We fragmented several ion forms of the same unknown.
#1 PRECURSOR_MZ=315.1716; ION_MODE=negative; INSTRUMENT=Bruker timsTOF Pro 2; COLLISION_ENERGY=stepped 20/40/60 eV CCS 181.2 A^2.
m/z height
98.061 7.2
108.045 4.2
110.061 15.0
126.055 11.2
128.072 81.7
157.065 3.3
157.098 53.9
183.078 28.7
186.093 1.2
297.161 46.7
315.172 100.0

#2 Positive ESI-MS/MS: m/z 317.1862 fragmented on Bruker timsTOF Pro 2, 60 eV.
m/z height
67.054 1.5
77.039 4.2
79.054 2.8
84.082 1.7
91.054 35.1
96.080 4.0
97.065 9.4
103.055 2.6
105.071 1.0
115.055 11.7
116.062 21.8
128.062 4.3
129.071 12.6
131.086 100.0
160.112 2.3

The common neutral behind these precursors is 316.1789 from 315.1716 as [M-H]-; 316.1789 from 317.1862 as [M+H]+.
Q: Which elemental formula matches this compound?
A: C18H24N2O3
Q: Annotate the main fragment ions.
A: from the [M+H]+ precursor, 131.086 C10H11+, 129.071 C10H9+, 116.062 C9H8+, 115.055 C9H7+, 91.054 C7H7+
Q: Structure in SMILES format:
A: NC(=O)C1(CNC(=O)Cc2ccc3c(c2)CCC3)CCOCC1
